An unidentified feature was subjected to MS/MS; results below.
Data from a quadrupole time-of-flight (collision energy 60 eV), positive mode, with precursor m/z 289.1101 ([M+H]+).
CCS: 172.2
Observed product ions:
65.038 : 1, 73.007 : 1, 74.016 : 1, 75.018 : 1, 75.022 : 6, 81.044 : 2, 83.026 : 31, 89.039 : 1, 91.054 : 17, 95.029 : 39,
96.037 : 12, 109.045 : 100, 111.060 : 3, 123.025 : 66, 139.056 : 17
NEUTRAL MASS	288.1023
FRAGMENTS	123.025 C7H4FO+; 109.045 C7H6F+; 95.029 C6H4F+
DIAGNOSTIC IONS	109.045 = fluorobenzyl; 91.054 = benzyl/tropylium
FORMULA	C14H13FN4O2
SMILES	COC(c1ccc(F)cc1)c1noc(-c2ccnn2C)n1
